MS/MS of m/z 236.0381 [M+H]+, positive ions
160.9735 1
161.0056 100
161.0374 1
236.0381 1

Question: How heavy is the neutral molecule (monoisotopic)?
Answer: 235.0303
Question: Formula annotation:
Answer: C11H9NO3S
Question: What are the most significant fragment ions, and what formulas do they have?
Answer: 161.0056 C9H5OS+
Question: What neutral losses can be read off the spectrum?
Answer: C2H5NO2 (glycine) to 161.0056
Question: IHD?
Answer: 8
Question: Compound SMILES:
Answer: c1cc2cc(C(=O)NCC(=O)O)ccc2s1
Question: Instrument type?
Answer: Orbitrap ID-X
Question: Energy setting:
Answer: NCE 15%
